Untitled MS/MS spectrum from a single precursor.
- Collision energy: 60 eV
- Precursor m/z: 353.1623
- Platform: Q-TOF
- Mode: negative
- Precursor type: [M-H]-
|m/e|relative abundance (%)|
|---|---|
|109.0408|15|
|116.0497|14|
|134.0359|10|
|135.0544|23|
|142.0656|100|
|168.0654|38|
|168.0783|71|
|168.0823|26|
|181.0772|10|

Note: [M-H]- assumed; M = 353.1623 + 1.0073 = 354.1696 Da.
10 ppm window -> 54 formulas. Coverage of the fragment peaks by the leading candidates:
C12H22N10OS -0.8 ppm, 100%
C19H22N4O3 +1.1 ppm, 100%
C16H23FN4O4 -2.1 ppm, 97%
C13H23N8O2P +4.0 ppm, 100%
C12H19FN10O2 +5.4 ppm, 100%
Candidate C19H22N4O3 preferred (+1.1 ppm, RDBE 11); candidates such as C12H22N10OS achieve the same coverage only with more heteroatom kinds.
Formulas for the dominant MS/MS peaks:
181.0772 C12H9N2-, loss of C7H12N2O3
168.0783 C7H10N3O2-, loss of C12H11NO
142.0656 C10H8N-, loss of C9H13N3O3
135.0544 C7H7N2O-, loss of C12H14N2O2
134.0359 C6H4N3O-, loss of C13H17NO2
116.0497 C8H6N-, loss of C11H15N3O3
109.0408 C5H5N2O-, loss of C14H16N2O2
Putative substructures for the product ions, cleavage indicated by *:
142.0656 *CCc1ccc2[nH]ccc2c1
116.0497 *c1ccc2[nH]ccc2c1
109.0408 *CC(*)c1nc(C)no1
Correct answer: COC1CC(c2nc(C)no2)N(C(=O)CCc2ccc3[nH]ccc3c2)C1 with formula C19H22N4O3
